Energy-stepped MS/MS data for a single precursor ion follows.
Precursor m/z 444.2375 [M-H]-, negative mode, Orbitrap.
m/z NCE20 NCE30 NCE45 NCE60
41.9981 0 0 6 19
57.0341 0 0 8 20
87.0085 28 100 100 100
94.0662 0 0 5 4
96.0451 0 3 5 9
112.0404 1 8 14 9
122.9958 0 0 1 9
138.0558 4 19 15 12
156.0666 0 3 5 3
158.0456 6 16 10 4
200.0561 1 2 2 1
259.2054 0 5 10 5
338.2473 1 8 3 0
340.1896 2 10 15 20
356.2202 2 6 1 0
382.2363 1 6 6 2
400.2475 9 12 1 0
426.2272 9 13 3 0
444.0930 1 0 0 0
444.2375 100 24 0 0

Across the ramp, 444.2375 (C25H34NO6-) is the base peak at the low end and 87.0085 (C3H3O3-) at the high end.
Question: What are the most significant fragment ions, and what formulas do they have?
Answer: 426.2272 C25H32NO5-; 400.2475 C24H34NO4-; 340.1896 C21H26NO3-; 158.0456 C6H8NO4-; 138.0558 C7H8NO2-; 112.0404 C5H6NO2-; 87.0085 C3H3O3-; 57.0341 C3H5O-
Question: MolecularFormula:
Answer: C25H35NO6
Question: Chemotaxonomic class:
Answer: Sesquiterpenoids
Question: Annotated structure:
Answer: CC=C(C)C1C=CC2CC(C)CC(C)C2C1C(O)=C1C(=O)NC(CC(C)(O)C(=O)O)C1=O
